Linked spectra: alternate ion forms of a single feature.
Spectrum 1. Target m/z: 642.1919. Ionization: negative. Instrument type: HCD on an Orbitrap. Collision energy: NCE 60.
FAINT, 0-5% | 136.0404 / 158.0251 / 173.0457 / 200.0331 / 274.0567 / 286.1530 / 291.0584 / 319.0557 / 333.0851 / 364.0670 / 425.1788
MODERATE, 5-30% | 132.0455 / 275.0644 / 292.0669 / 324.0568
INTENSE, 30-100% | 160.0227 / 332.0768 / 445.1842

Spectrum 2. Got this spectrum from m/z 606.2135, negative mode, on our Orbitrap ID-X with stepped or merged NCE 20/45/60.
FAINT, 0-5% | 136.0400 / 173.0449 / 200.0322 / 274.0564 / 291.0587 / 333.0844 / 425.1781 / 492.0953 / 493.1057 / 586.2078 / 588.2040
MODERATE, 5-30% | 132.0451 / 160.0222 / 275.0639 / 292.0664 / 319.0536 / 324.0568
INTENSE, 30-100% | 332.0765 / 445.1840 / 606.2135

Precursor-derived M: 607.2225 from 642.1919 as [M+Cl]-; 607.2208 from 606.2135 as [M-H]-.
formula	C32H32F3N5O2S
fragments	from the [M+Cl]- precursor, 200.0331 C9H5F3NO-, 160.0227 C9H6NS-, 132.0455 C8H6NO-
smiles	c1ccc(-c2cncc(C(=O)Nc3cc(C(=O)Nc4ccc(CN5CCN(CC)CC5)c(C(F)(F)F)c4)ccc3C)c2)s1
name	ALW-II-41-27
